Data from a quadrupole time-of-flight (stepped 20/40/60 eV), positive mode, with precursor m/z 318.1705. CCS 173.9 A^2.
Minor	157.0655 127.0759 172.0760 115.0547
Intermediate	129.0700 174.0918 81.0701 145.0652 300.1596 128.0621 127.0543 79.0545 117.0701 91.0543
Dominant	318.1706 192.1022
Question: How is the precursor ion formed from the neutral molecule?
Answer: [M+H]+
Question: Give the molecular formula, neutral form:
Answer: C18H23NO4
Question: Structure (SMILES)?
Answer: CC1CC(C(=O)N2CC(C(=O)O)C(c3ccccc3)C2)CCO1
